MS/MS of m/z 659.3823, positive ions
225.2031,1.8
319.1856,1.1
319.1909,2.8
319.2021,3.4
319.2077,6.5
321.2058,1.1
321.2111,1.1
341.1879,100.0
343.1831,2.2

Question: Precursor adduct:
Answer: [2M+Na]+
Question: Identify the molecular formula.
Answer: C15H30N2O3S
Question: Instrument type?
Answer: Bruker timsTOF Pro 2
Question: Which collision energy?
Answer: 40 eV
